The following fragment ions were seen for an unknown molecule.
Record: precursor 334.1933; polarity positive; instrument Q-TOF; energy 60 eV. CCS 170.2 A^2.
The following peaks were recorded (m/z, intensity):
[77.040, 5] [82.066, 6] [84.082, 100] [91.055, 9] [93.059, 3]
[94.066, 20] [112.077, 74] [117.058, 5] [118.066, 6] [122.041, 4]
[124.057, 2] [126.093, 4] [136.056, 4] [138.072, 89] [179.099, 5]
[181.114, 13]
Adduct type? [M+H]+
Informative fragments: 84.082 = tetrahydropyridinium (piperidine type)
Proposed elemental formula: C18H24FN3O2
Groups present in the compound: amide; aniline nitrogen; benzene ring; piperidine; piperazine; aryl fluoride
Write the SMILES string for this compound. C1CN(C(C)=O)CCC1C(=O)N1CCN(c2ccccc2F)CC1
